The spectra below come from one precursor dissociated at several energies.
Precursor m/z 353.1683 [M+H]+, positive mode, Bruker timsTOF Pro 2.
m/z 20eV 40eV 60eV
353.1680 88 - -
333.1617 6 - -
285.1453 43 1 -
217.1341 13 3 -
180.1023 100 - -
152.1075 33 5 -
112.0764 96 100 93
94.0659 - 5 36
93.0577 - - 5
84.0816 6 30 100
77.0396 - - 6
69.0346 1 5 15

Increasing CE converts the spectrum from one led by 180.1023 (C10H14NO2+) to one led by 84.0816 (C5H10N+).
1. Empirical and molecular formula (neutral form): C18H22F2N2O3
2. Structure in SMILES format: Cc1ccc(NC(=O)C2CCN(C(=O)C3CC3)CC2)cc1OC(F)F
